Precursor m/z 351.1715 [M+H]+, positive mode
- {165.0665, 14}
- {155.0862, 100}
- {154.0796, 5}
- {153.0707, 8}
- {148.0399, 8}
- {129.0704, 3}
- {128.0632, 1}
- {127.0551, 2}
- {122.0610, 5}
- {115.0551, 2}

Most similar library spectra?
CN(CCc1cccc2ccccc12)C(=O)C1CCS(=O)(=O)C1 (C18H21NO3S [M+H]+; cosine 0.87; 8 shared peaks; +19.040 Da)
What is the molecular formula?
C21H22N2O3
Can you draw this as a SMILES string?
COC(=O)c1[nH]c(C)c(C(=O)NC(C)c2ccc3ccccc3c2)c1C
MS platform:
Bruker timsTOF Pro 2
CE:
40 eV
Collision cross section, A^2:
189.8
